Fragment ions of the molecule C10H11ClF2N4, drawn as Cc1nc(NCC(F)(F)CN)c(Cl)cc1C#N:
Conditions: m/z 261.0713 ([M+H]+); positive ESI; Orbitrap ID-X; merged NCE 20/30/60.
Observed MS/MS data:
(74.040, 13) (C3H5FN+);
(94.046, 9) (C3H6F2N+);
(106.053, 6) (C6H6N2+);
(115.029, 3) (C7H3N2+);
(123.995, 33) (C6H3ClN+);
(144.056, 4) (C8H6N3+);
(151.006, 11) (C7H4ClN2+);
(153.021, 6) (C7H6ClN2+);
(168.032, 15) (C7H7ClN3+);
(180.032, 70) (C8H7ClN3+);
(188.062, 6) (C10H7FN3+);
(192.032, 3) (C9H7ClN3+);
(204.032, 6) (C10H7ClN3+);
(212.039, 3) (C9H8ClFN3+);
(221.059, 16) (C10H10ClN4+);
(224.039, 51) (C10H8ClFN3+);
(241.065, 20) (C10H11ClFN4+);
(244.045, 100) (C10H9ClF2N3+);
(261.071, 57) (C10H12ClF2N4+)
